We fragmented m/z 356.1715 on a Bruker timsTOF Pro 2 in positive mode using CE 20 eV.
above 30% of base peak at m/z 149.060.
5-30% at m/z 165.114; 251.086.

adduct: [M+H]+
formula: C18H21N5O3
groups: aniline nitrogen; urea; benzene ring; piperazine; pyrimidine
smiles: O=C(NCc1ccc2c(c1)OCCO2)N1CCN(c2ncccn2)CC1
